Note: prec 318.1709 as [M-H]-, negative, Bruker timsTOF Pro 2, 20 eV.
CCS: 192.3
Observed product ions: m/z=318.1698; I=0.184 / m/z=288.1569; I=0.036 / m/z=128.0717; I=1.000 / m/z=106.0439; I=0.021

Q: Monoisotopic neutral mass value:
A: 319.1784
Q: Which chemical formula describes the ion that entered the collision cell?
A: C18H24NO4-
Q: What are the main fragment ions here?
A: 128.0717 C6H10NO2-
Q: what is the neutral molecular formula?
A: C18H25NO4
Q: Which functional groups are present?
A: carboxylic acid, amide, benzene ring, pyrrolidine
Q: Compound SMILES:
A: CC(C)COc1ccc(CC(=O)N2CCC(C)(C(=O)O)C2)cc1
